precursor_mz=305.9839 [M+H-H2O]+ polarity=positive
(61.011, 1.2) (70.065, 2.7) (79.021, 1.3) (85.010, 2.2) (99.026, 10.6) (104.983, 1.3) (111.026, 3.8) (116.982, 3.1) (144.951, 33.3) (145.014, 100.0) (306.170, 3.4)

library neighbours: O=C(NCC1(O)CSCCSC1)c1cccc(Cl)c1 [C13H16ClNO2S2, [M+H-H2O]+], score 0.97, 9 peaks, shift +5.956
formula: C11H14ClNO2S3
smiles: O=C(NCC1(O)CSCCSC1)c1ccc(Cl)s1
name: 5-Chloro-N-[(6-hydroxy-1,4-dithiepan-6-yl)methyl]thiophene-2-carboxamide
instrument: Orbitrap ID-X
collision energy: NCE 30%
